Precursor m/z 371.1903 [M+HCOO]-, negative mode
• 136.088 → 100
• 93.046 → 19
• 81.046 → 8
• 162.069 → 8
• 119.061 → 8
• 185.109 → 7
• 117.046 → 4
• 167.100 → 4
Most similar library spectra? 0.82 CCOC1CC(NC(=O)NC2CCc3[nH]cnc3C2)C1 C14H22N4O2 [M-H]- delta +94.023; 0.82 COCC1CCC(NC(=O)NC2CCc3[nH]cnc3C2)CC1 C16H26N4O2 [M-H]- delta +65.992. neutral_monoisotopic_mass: 326.1918. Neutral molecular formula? C16H24F2N4O. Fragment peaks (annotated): 136.088 C7H10N3-; 119.061 C7H7N2-; 117.046 C7H5N2-; 93.046 C5H5N2-; 81.046 C4H5N2-. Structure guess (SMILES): O=C(NCCC1CCC(F)(F)CC1)NC1CCc2[nH]ncc2C1. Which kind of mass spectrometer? Bruker timsTOF Pro 2. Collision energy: 60 eV. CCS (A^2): 187.7.
